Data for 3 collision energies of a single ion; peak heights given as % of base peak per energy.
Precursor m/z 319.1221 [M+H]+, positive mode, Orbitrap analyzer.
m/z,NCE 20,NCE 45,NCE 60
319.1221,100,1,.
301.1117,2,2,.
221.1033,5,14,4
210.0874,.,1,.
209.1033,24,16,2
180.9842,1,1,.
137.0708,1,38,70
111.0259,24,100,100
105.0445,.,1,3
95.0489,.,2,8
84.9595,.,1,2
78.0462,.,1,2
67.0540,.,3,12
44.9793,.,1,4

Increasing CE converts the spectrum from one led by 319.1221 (C15H19N4O2S+) to one led by 111.0259 (C6H7S+).
1. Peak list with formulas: 221.1033 C10H13N4O2+, 209.1033 C9H13N4O2+, 111.0259 C6H7S+
2. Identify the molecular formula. C15H18N4O2S
3. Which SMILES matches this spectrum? O=C(NCCc1cccs1)c1cc(N2CCOCC2)ncn1
